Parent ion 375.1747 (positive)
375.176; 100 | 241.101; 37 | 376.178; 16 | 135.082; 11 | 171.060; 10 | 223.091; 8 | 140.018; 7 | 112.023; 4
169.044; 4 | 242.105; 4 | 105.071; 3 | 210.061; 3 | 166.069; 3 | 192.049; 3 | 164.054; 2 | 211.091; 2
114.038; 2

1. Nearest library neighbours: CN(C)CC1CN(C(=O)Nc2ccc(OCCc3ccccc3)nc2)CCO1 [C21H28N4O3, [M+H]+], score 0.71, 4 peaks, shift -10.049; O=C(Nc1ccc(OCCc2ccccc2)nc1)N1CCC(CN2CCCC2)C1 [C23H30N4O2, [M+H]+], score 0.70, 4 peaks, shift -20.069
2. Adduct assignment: [M+H]+
3. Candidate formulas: C20H26N2O3S (+2.7 ppm), C12H31ClN6OS2 (-4.0 ppm), C21H19FN6 (+5.1 ppm), C16H32ClFO4S (-5.2 ppm), C15H24F2N6OS (-7.0 ppm); 89 CHNOPSFCl formulas within 10 ppm
4. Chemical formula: C20H26N2O3S
5. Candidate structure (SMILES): COc1ccc(C(C)N(C)C(=O)c2sc(C3CCCOC3)nc2C)cc1
6. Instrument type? Bruker timsTOF Pro 2
7. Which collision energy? 20/40/60 eV combined
8. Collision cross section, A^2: 192.5
